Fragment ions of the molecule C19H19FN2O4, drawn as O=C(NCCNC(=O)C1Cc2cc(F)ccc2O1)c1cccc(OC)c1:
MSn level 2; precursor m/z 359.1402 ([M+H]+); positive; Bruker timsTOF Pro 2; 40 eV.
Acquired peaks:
	77.0389 → 14
	92.0260 → 6
	107.0496 → 39
	135.0445 → 100
	178.0870 → 7
	207.0932 → 5
	208.0777 → 4
CCS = 190.9
